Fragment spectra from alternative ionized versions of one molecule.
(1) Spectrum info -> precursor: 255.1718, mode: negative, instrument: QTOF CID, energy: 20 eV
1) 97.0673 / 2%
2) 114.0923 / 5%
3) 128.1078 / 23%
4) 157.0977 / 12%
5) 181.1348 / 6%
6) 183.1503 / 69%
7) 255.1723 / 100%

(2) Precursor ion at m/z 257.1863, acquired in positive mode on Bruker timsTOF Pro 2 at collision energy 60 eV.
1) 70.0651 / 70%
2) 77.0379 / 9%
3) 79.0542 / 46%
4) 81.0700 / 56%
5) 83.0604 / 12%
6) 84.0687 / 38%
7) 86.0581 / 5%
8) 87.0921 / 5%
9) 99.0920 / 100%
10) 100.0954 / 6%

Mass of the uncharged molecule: 256.1791 from 255.1718 as [M-H]-; 256.1790 from 257.1863 as [M+H]+.
Question: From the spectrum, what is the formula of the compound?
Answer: C13H24N2O3
Question: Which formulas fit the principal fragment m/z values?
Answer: from the [M-H]- precursor, 183.1503 C10H19N2O-, 181.1348 C10H17N2O-, 157.0977 C7H13N2O2-, 128.1078 C7H14NO-, 114.0923 C6H12NO-
Question: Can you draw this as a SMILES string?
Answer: CC(C)CCC(=O)N1CCN(CCC(=O)O)CC1
